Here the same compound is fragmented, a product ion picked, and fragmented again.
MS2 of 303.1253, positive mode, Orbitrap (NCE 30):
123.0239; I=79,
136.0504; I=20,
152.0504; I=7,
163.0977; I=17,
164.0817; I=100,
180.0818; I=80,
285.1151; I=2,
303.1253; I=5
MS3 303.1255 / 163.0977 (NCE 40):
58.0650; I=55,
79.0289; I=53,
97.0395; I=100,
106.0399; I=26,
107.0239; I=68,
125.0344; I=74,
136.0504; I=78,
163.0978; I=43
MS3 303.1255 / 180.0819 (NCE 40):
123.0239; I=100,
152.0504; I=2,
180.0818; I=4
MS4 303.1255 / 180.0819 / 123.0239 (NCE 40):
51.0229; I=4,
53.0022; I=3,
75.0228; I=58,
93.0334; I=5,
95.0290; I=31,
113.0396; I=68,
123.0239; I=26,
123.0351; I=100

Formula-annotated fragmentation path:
C15H16FN4O2+, minus C7H5FO2 gives C8H11N4+
C15H16FN4O2+, minus C5H5N3O gives C10H11FNO+, minus C3H7N gives C7H4FO+
How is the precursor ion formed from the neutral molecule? [M+H]+. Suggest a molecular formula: C15H15FN4O2. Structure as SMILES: O=C(NCCCNC(=O)c1ccccc1F)c1cnccn1.
